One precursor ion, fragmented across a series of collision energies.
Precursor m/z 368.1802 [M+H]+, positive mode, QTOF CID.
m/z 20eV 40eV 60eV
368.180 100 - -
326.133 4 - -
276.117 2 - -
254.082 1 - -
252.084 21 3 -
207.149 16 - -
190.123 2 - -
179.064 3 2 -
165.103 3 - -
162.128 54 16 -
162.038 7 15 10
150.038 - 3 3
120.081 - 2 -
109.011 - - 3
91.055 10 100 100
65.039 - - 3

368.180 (C21H26N3OS+) dominates at low energy and 91.055 (C7H7+) at high energy.
1. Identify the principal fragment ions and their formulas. 207.149 C12H19N2O+, 162.128 C11H16N+, 162.038 C9H8NS+, 91.055 C7H7+
2. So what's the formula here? C21H25N3OS
3. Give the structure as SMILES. CC(C)N(CC(=O)NCCc1nc2ccccc2s1)Cc1ccccc1
